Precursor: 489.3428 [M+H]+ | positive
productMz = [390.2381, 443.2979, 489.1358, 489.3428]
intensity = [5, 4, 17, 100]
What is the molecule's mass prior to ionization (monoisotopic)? 488.3363
What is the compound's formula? C27H44N4O4
Interpreted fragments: 390.2381 C21H32N3O4+
Proposed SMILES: CCOC(=O)c1[nH]c(C)c(CCC(=O)N2CCCC(C(=O)NCCCN3CCCCCC3)C2)c1C
MS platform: Orbitrap ID-X
Collision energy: NCE 20%
